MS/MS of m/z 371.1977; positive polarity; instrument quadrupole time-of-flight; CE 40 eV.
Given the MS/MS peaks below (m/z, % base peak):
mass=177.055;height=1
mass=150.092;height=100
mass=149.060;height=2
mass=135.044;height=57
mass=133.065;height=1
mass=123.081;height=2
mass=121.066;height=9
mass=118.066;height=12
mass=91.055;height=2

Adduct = [M+H]+
Formula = C21H26N2O4
Smiles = COc1ccc(C(CNC(=O)CCc2ccc3c(c2)OCO3)N(C)C)cc1
